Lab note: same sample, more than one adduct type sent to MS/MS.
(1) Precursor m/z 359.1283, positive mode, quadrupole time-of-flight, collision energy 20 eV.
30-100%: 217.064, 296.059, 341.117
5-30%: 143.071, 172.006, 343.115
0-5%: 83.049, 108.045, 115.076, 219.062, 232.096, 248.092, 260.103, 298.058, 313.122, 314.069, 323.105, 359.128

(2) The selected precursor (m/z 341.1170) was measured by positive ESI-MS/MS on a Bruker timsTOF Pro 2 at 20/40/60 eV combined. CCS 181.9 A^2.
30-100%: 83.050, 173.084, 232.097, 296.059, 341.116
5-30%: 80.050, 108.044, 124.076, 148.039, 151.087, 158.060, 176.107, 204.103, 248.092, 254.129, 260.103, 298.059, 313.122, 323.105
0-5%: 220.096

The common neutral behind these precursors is 358.1210 from 359.1283 as [M+H]+; 358.1203 from 341.1170 as [M+H-H2O]+.
Formula: C15H22N2O6S
Fragments: from the [M+H-H2O]+ precursor, 296.059 C13H14NO5S+; 232.097 C13H14NO3+; 204.103 C12H14NO2+; 173.084 C11H11NO+; 83.050 C5H7O+
Smiles: CN(C)S(=O)(=O)c1ccc(O)c(NC(=O)CC(C)(C)CC(=O)O)c1
Name: 4-{[5-(dimethylsulfamoyl)-2-hydroxyphenyl]carbamoyl}-3,3-dimethylbutanoic acid
